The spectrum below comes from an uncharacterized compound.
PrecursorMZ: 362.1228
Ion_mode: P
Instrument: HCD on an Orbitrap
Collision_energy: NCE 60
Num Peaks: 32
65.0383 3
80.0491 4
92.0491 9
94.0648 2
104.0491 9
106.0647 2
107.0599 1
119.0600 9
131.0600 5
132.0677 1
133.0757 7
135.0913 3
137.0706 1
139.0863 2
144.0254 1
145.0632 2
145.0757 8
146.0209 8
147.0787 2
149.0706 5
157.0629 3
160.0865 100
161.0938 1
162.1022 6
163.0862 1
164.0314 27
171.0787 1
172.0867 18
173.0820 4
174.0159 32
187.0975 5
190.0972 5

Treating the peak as [M+H]+ leaves a neutral of 362.1228 - 1.0073 = 361.1155 Da.
Neutral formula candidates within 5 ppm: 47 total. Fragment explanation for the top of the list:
C12H20N5O6P +1.1 ppm, 100%
C17H14F3N5O +1.3 ppm, 100%
C14H15F4N5O2 -1.8 ppm, 100%
C13H16N9O2P -2.6 ppm, 99%
C14H16ClN9O -3.1 ppm, 99%
Both C17H14F3N5O and C12H20N5O6P account for the product ions equally. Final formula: C17H14F3N5O (+1.3 ppm, RDBE 12).
Product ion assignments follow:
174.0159 C7H3F3NO+, loss of C10H12N4
172.0867 C10H10N3+, loss of C7H5F3N2O
160.0865 C9H10N3+, loss of C8H5F3N2O
146.0209 C6H3F3N+, loss of C11H12N4O
145.0757 C9H9N2+, loss of C8H6F3N3O
133.0757 C8H9N2+, loss of C9H6F3N3O
119.0600 C7H7N2+, loss of C10H8F3N3O
Matched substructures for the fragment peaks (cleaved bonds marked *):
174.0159 *C(=O)c1ccc(C(F)(F)F)nc1
172.0867 *CCc1c(C*)cnc2cc(C)nn12
146.0209 *c1ccc(C(F)(F)F)nc1
Pretty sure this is c1nc(C(F)(F)F)ccc1C(=O)N1CCc2c(cnc3cc(C)nn23)C1 - formula checks out as C17H14F3N5O.
Isomers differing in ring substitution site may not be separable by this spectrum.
